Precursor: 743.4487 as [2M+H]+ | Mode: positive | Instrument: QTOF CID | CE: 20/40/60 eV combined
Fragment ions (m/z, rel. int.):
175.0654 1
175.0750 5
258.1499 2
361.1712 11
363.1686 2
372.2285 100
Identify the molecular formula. C21H29N3O3
Exercise: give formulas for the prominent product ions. 372.2285 C21H30N3O3+; 175.0750 C11H11O2+
Sum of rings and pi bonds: 9
Please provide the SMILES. CCN1CCN(C2CCN(C(=O)c3cccc(C4CCOC4)c3)CC2)C1=O
Putative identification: 1-ethyl-3-{1-[3-(oxolan-3-yl)benzoyl]piperidin-4-yl}imidazolidin-2-one
